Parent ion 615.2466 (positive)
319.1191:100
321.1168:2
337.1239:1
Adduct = [2M+Na]+
Formula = C15H21ClN2O2
Instrument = Bruker timsTOF Pro 2
Collision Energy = 40 eV
Ccs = 257.8
